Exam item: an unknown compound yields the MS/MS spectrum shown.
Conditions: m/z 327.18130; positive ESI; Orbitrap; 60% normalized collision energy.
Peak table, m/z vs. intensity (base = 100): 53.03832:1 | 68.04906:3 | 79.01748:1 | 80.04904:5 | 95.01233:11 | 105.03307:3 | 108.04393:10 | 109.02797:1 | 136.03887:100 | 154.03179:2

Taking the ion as [M+H]+, the neutral mass is 327.18130 - 1.0073 = 326.1740 Da.
Formula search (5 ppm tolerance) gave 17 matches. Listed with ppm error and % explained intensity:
C18H22N4O2 -0.8 ppm, 98%
C10H24ClFN8O -1.7 ppm, 85%
C13H23ClN8 +1.8 ppm, 88%
C15H23FN4O3 -4.3 ppm, 98%
Tie-break: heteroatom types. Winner C18H22N4O2 (-0.8 ppm, RDBE 10); runner-up C15H23FN4O3 needs more element kinds.
With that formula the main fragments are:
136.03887 C7H6NO2+, loss of C11H17N3
108.04393 C6H6NO+, loss of C12H17N3O
80.04904 C5H6N+, loss of C13H17N3O2
Substructures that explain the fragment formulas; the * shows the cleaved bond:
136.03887 *C(=O)c1cccnc1OC
108.04393 *c1cccnc1OC
80.04904 *c1cccnc1*
All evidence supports C18H22N4O2 with the connectivity COc1ncccc1C(=O)N1C2CCC1CC(n1cc(C)cn1)C2.
